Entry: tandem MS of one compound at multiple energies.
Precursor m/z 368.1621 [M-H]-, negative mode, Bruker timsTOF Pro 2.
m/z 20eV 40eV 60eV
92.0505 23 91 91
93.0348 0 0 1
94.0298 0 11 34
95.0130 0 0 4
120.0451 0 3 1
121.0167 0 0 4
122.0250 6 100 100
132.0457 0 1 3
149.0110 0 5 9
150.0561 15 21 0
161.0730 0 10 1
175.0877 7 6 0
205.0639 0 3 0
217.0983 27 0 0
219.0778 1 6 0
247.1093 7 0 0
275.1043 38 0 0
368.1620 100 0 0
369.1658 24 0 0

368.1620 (C20H22N3O4-) rules the low-energy spectrum, and 122.0250 (C6H4NO2-) rules the high-energy one.
Question: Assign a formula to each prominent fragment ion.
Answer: 275.1043 C14H15N2O4-, 217.0983 C12H13N2O2-, 150.0561 C8H8NO2-, 122.0250 C6H4NO2-, 94.0298 C5H4NO-, 92.0505 C6H6N-
Question: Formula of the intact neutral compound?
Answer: C20H23N3O4
Question: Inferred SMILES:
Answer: CCN(CC(=O)Nc1ccccc1)CC(=O)Nc1ccc2c(c1)OCCO2
